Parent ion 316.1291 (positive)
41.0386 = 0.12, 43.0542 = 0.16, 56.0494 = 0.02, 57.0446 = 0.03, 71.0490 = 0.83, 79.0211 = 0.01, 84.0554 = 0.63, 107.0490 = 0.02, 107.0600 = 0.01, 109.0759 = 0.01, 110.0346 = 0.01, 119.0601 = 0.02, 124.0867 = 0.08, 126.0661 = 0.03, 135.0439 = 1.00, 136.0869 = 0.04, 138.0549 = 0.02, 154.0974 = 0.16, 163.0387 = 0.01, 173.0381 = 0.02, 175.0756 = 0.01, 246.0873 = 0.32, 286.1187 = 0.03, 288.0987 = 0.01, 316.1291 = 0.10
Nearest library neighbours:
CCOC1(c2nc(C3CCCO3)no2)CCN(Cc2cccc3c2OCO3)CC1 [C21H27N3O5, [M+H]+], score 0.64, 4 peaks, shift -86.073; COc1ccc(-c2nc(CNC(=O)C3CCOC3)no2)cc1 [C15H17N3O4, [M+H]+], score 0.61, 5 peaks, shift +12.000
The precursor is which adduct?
[M+H]+
Neutral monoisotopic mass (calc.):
315.1219
Which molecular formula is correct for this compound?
C16H17N3O4
Which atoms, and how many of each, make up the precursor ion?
C16H18N3O4+
Peak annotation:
246.0873 C12H12N3O3+, 135.0439 C8H7O2+, 84.0554 C3H6N3+, 71.0490 C4H7O+, 43.0542 C3H7+
Top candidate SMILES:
O=C(Cc1ccc2c(c1)OCO2)Nc1cnn(C2CCOC2)c1
Instrument:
Orbitrap ID-X
Which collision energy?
45% (normalized)
